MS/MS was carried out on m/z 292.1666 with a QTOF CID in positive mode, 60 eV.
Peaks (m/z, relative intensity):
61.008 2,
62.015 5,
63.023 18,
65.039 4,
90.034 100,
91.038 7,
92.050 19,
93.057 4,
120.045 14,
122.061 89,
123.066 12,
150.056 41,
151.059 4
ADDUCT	[M+H]+
NEUTRAL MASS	291.1583
PRECURSOR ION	C15H22N3O3+
FRAGMENTS	150.056 C8H8NO2+; 122.061 C7H8NO+; 90.034 C6H4N+
FORMULA	C15H21N3O3
RDBE	7
GROUPS	amide; lactam; methoxy; pyridine
SMILES	CCC1C(=O)NCCCN1C(=O)c1cncc(COC)c1
